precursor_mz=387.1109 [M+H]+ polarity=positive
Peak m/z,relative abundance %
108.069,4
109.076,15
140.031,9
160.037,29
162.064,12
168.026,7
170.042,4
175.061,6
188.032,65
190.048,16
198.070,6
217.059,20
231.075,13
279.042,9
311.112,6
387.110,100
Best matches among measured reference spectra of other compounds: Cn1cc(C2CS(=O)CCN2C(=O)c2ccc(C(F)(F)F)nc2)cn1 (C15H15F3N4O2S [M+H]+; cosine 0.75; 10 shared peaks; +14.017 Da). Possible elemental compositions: C19H19FN4S2 (+0.3 ppm), C16H17F3N4O2S (+3.1 ppm), C9H17F6N6O2P (-4.8 ppm), C20H19ClF4O (-6.3 ppm), C13H18N6O6S (+7.2 ppm); 171 CHNOPSFCl formulas within 10 ppm. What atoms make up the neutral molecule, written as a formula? C16H17F3N4O2S. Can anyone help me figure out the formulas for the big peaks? 217.059 C9H8F3N2O+, 188.032 C8H5F3NO+, 160.037 C7H5F3N+. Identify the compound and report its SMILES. Cc1nc(C(F)(F)F)ccc1C(=O)N1CCS(=O)CC1c1cnn(C)c1. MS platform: Bruker timsTOF Pro 2. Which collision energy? stepped 20/40/60 eV. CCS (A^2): 182.5.
